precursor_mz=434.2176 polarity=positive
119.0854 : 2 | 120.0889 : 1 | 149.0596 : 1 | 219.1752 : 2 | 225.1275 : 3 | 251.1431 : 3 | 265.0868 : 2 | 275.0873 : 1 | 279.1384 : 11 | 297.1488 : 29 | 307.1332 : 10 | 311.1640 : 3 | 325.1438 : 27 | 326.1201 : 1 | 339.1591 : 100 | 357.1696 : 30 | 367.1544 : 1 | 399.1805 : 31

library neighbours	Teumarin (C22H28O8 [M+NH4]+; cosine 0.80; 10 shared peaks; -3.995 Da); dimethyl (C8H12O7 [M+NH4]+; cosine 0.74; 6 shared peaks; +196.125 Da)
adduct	[M+NH4]+
candidate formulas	C19H25ClN8O (-0.5 ppm), C23H28O7 (+0.7 ppm), C16H28N6O5S (-1.0 ppm), C13H26F2N6O7 (+1.6 ppm), C24H29FO3S (+3.9 ppm); 70 CHNOPSFCl formulas within 5 ppm
formula	C23H28O7
class	Lipids and lipid-like molecules / Steroids and steroid derivatives
np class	Terpenoids / Diterpenoids
smiles	COC(=O)C1(C)C(=O)C=CC2(C)c3c(O)cc(C(C)C)cc3C(O)C(OC(C)=O)C12
reported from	Leonurus sibiricus, Chaiturus marrubiastrum
instrument	Orbitrap ID-X
collision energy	NCE 15%
